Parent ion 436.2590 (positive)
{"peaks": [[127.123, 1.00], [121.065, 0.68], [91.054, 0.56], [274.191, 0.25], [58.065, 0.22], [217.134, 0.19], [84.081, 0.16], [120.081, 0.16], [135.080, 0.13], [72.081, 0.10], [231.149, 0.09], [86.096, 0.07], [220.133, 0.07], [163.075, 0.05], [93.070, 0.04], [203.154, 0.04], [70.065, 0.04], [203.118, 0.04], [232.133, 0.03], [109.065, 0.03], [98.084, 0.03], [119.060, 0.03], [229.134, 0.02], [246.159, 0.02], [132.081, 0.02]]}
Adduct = [M+H]+
Formula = C26H33N3O3
Fragments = 127.123 C7H15N2+, 121.065 C8H9O+, 91.054 C7H7+
Diagnostic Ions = 91.054 = benzyl/tropylium
Smiles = C1CN(C(=O)CCc2ccccc2OC)CCCN1C1CCN(Cc2ccccc2)C1=O
Name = 1-BENZYL-3-{4-[3-(2-METHOXYPHENYL)PROPANOYL]-1,4-DIAZEPAN-1-YL}PYRROLIDIN-2-ONE
Instrument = Orbitrap ID-X
Collision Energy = 60% (normalized)
